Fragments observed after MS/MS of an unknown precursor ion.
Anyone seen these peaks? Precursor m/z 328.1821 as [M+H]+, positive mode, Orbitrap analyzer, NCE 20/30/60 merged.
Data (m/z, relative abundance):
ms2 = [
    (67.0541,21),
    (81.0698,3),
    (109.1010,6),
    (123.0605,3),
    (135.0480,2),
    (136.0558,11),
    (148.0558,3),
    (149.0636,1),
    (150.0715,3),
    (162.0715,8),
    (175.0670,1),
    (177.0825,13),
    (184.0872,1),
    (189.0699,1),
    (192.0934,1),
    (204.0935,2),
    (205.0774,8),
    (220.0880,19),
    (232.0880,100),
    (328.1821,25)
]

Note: [M+H]+ assumed; M = 328.1821 - 1.0073 = 327.1748 Da.
13 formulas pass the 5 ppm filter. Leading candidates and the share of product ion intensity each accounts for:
C19H22FN3O +0.4 ppm, 99%
C11H24ClF2N7 -0.5 ppm, 77%
C12H30N3O3PS +0.8 ppm, 72%
C9H20F3N9O +1.6 ppm, 90%
C11H26FN5O3S +2.4 ppm, 63%
Top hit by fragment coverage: C19H22FN3O [+0.4 ppm, RDBE 10]
Consistent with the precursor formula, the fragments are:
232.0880 C12H11FN3O+, loss of C7H12
220.0880 C11H11FN3O+, loss of C8H12
205.0774 C11H10FN2O+, loss of C8H13N
177.0825 C10H10FN2+, loss of C9H13NO
109.1010 C8H13+, loss of C11H10FN3O
81.0698 C6H9+, loss of C13H14FN3O
67.0541 C5H7+, loss of C14H16FN3O
Cleaved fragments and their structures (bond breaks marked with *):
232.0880 *CNc1nccn(-c2ccc(C)c(F)c2)c1=O
220.0880 *Nc1nccn(-c2ccc(C)c(F)c2)c1=O
205.0774 *c1nccn(-c2ccc(C)c(F)c2)c1=O
109.1010 *CCC1=CCCCC1
Result: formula C19H22FN3O, SMILES Cc1ccc(-n2ccnc(NCCC3=CCCCC3)c2=O)cc1F
